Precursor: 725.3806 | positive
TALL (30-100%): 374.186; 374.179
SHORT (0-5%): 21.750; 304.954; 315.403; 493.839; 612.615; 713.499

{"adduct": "[2M+Na]+", "formula": "C21H25N3O2", "instrument": "Bruker timsTOF Pro 2", "collision_energy": "20 eV", "ccs": "264.7"}
